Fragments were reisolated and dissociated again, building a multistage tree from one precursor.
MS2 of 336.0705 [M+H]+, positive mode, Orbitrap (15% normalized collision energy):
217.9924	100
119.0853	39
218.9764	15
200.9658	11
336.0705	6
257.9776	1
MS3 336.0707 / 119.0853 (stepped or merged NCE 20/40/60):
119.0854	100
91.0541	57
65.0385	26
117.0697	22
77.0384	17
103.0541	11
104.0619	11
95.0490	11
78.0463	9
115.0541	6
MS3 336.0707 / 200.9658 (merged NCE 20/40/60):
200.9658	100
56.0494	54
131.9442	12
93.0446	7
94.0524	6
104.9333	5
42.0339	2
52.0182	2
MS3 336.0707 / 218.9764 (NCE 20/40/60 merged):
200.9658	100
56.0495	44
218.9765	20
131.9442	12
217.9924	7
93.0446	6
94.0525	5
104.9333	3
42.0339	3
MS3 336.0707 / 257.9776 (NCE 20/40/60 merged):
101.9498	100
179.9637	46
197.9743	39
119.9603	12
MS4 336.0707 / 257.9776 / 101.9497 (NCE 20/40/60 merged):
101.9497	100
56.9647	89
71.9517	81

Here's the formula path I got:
C15H19BrN3O+, minus C6H8BrN3O gives C9H11+
C15H19BrN3O+, minus C9H13N gives C6H6BrN2O+
- Elemental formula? C15H18BrN3O
- Give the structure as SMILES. Cc1ccc(C(C)NC(=O)c2nn(C)c(C)c2Br)cc1
